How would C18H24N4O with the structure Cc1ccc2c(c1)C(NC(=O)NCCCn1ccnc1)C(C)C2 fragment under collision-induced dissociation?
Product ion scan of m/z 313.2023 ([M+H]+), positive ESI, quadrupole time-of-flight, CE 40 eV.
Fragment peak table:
strong (>30%): 145.1014 101.0712
medium (5-30%): 130.0781 105.0701
weak (<5%): 143.0864 117.0704
Collision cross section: 175.7
